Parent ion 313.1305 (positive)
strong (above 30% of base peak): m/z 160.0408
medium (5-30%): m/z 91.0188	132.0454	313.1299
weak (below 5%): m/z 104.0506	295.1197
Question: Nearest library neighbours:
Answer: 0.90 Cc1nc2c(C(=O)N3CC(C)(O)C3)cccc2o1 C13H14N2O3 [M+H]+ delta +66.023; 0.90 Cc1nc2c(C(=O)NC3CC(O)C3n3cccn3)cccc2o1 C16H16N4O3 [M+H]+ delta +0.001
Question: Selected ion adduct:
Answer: [M+H]+
Question: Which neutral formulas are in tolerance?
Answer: C13H25FO3S2 (+1.0 ppm), C16H16N4O3 (+3.1 ppm), C11H22FN2O5P (-5.8 ppm), C13H20N4O3S (-7.7 ppm); 41 CHNOPSFCl formulas within 10 ppm
Question: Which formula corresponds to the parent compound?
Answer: C16H16N4O3
Question: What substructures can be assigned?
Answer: amide; alcohol; benzene ring; pyrazole
Question: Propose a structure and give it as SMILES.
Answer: Cc1nc2cc(C(=O)NC3CC(O)C3n3cccn3)ccc2o1
Question: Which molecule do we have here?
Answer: N-[(1S,2R,3R)-3-hydroxy-2-(1H-pyrazol-1-yl)cyclobutyl]-2-methyl-1,3-benzoxazole-5-carboxamide
Question: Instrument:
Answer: Bruker timsTOF Pro 2
Question: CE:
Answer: 20/40/60 eV combined
Question: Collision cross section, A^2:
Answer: 174.1
